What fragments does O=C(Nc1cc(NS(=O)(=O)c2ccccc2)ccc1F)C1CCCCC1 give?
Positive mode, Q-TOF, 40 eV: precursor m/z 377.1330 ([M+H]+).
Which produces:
**> 30 %** 125.0512, 126.0589, 83.0855
**5–30 %** 267.0598, 98.0402, 235.1238, 208.1133, 141.0462
CCS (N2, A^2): 189.3
